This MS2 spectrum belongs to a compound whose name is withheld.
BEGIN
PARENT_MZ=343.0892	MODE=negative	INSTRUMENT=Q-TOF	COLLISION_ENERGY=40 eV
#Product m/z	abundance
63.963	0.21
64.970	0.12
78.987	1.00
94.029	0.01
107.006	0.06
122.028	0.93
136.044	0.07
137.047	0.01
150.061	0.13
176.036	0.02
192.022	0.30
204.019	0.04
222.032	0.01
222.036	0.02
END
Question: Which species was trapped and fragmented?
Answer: [M-H]-
Question: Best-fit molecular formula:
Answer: C15H21ClN2O3S
Question: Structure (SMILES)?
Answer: CCN(CC)S(=O)(=O)CC(=O)NC1CC1c1cccc(Cl)c1
